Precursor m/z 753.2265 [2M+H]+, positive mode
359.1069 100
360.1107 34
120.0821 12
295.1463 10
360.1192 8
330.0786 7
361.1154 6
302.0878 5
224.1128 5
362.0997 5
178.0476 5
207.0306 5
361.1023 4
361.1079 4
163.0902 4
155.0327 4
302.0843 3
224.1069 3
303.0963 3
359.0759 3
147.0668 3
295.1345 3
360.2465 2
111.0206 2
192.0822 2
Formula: C18H20N2O5S
Groups: carboxylic acid, amide, sulfonamide, benzene ring
Smiles: CNS(=O)(=O)c1ccc(CCC(=O)NCc2ccc(C(=O)O)cc2)cc1
Instrument: Bruker timsTOF Pro 2
Collision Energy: 60 eV
Ccs: 253.6
